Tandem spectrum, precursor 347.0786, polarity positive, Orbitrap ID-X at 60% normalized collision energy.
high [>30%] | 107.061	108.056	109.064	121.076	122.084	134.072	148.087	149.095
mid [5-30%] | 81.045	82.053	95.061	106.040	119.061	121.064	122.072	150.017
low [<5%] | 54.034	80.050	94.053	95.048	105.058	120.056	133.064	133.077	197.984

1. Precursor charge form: [M+H]+
2. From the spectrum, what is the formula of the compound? C13H13F3N4O2S
3. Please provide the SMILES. O=S(=O)(Nc1cnc(CC2CC2)nc1)c1c[nH]c(C(F)(F)F)c1
